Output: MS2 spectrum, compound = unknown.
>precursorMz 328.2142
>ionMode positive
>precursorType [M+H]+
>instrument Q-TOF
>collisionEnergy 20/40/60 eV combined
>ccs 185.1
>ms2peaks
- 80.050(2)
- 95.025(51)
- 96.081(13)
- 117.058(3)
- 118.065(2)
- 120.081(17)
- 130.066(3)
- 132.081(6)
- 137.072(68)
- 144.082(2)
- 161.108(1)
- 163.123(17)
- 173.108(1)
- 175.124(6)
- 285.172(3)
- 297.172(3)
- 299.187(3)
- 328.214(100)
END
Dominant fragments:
163.123 C10H15N2+; 137.072 C7H9N2O+; 120.081 C8H10N+; 96.081 C6H10N+; 95.025 C4H3N2O+
Calculated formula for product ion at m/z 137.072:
C7H9N2O+
Anyone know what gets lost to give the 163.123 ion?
C8H11N3O
Formula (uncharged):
C18H25N5O
What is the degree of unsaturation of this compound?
9
Which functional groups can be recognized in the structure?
amide, tertiary amine, pyridine, pyrrolidine, pyrazole
Molecular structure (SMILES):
CCCn1cc(C(=O)NCC2CCN(C)C2c2cccnc2)cn1
